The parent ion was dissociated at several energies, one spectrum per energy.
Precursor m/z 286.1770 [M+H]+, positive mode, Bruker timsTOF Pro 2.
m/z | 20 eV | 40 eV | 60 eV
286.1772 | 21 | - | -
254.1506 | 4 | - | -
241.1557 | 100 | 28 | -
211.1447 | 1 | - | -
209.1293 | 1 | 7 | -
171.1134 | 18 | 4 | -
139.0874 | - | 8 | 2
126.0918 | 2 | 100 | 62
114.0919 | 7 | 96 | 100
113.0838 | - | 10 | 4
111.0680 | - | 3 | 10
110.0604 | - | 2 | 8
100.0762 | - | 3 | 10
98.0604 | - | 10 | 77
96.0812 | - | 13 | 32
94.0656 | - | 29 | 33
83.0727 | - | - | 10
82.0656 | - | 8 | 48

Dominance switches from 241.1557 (C12H21N2O3+) to 114.0919 (C6H12NO+) across the collision energy range.
Fragment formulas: 241.1557 C12H21N2O3+; 171.1134 C8H15N2O2+; 126.0918 C7H12NO+; 114.0919 C6H12NO+; 100.0762 C5H10NO+; 98.0604 C5H8NO+; 96.0812 C6H10N+; 94.0656 C6H8N+. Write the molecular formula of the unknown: C13H23N3O4. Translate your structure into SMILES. COCC1(C(N)=O)CCCN1CC(=O)N1CCOCC1.
